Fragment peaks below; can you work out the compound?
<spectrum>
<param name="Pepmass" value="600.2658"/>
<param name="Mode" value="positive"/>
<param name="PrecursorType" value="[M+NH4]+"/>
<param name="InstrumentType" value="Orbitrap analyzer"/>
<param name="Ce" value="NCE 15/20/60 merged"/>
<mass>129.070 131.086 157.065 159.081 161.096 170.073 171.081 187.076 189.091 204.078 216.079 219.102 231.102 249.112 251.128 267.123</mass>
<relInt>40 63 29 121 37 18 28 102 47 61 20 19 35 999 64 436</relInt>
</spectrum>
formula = C28H38O13
np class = Shikimates and Phenylpropanoids; Lignans; Arylnaphthalene and aryltetralin lignans
name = (-)-Lyoniresinol 9'-O-glucoside
smiles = COc1cc(C2c3c(cc(OC)c(O)c3OC)CC(CO)C2COC2OC(CO)C(O)C(O)C2O)cc(OC)c1O
